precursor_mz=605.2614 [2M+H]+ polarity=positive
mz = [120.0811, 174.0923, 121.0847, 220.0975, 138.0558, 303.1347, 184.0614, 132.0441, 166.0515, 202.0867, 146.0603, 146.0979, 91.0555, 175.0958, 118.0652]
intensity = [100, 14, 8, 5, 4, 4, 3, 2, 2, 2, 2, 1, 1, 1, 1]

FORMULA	C16H18N2O4
PRECURSOR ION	C32H37N4O8+
FRAGMENTS	303.1347 C16H19N2O4+; 184.0614 C8H10NO4+; 174.0923 C11H12NO+; 138.0558 C7H8NO2+; 120.0811 C8H10N+
RDBE	9
NAME	1-[1-(4-methylphenyl)-5-oxopyrrolidine-3-amido]cyclopropane-1-carboxylic acid
SMILES	Cc1ccc(N2CC(C(=O)NC3(C(=O)O)CC3)CC2=O)cc1
INSTRUMENT	Bruker timsTOF Pro 2
COLLISION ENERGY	60 eV
CCS	235.0
